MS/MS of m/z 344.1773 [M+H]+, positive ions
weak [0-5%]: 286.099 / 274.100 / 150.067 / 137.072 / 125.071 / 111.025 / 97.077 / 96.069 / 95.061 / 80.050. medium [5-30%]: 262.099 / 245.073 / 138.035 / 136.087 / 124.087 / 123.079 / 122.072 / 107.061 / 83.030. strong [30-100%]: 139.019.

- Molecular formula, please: C19H22FN3O2
- Formula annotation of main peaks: 274.100 C14H13FN3O2+; 262.099 C13H13FN3O2+; 245.073 C13H10FN2O2+; 139.019 C7H4FO2+; 138.035 C7H5FNO+; 136.087 C7H10N3+; 107.061 C6H7N2+; 83.030 C5H4F+
- How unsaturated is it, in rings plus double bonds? 10
- SMILES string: Cc1cc(NC(=O)c2ccc(O)cc2F)cnc1N1CCCCC1C
- Instrument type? Bruker timsTOF Pro 2
- Energy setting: 60 eV
- Collision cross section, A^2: 188.1
